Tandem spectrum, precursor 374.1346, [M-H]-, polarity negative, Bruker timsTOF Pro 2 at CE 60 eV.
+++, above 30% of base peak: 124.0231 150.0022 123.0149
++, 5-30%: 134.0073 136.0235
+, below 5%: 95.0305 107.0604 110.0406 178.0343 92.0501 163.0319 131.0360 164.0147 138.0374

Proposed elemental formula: C19H22FN3O2S. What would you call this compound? 2-[(2-{2-[(4-fluorophenyl)(propan-2-yl)amino]acetamido}phenyl)sulfanyl]acetamide. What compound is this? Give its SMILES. CC(C)N(CC(=O)Nc1ccccc1SCC(N)=O)c1ccc(F)cc1.
